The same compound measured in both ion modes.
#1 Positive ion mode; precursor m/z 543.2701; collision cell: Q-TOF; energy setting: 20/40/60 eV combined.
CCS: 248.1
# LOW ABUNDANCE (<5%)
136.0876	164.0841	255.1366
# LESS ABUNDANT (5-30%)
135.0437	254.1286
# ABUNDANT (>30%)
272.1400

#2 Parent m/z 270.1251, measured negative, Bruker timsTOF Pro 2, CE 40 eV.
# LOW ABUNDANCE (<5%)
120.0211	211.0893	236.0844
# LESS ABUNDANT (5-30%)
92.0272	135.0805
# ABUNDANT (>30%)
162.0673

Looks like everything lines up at 271.1314 from 543.2701 as [2M+H]+; 271.1324 from 270.1251 as [M-H]- neutral.
Formula: C15H17N3O2
Fragments: from the [2M+H]+ precursor, 272.1400 C15H18N3O2+, 254.1286 C15H16N3O+, 135.0437 C8H7O2+
Smiles: COc1ccc(C(=O)Nc2[nH]nc(C3CC3)c2C)cc1
